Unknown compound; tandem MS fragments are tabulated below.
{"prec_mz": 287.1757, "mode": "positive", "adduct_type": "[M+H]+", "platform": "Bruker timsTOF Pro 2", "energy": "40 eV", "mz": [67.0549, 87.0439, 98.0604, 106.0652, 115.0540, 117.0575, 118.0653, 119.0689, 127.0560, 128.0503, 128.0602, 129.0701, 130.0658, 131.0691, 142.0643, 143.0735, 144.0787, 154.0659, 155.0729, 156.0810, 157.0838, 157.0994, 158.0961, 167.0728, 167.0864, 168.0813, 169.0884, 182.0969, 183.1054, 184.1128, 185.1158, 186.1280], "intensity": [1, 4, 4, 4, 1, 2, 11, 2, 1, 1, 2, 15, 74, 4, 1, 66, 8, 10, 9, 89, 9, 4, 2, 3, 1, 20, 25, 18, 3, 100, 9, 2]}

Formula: C17H22N2O2
Name: 4-[2-(1H-indol-2-yl)piperidin-1-yl]butanoic acid
Smiles: O=C(O)CCCN1CCCCC1c1cc2ccccc2[nH]1
